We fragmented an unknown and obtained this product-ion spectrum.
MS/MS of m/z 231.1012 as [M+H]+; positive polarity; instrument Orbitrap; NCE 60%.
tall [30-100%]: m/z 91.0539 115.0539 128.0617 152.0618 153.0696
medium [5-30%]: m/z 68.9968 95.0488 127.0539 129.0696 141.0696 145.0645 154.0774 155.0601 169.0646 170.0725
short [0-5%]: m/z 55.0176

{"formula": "C14H14O3", "smiles": "COC1=CC(=O)OC(C=Cc2ccccc2)C1", "name": "Kawain", "reported_from": "Piper methysticum, Piper majusculum, Piper peltatum, Piper longum and 2 more"}
